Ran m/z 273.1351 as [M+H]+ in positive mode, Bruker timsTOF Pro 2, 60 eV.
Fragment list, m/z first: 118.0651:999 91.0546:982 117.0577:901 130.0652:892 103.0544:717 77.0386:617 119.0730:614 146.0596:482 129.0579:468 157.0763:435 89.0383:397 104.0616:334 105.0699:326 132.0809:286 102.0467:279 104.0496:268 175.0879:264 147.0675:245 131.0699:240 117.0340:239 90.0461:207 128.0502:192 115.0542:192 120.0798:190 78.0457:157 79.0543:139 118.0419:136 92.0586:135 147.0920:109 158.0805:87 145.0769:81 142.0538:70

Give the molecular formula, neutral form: C14H16N4O2. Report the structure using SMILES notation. CCc1noc(CNc2ccc3c(c2)CCNC3=O)n1.
